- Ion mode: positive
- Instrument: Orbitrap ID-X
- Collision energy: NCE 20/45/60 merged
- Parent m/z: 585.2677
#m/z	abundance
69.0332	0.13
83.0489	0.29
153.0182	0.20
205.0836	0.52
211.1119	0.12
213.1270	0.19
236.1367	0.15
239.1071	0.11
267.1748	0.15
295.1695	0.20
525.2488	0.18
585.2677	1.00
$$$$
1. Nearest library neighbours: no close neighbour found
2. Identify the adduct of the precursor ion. [M+Na]+
3. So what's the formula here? C30H42O10
4. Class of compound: Prenol lipids / Diterpenoids
5. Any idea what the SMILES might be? CCCC(=O)OC1C(C)CC2(OC(C)=O)C(=O)C3(C)C4CC(C)(C)C(OC(C)=O)C4C(=O)C3(C)C(OC(C)=O)C12
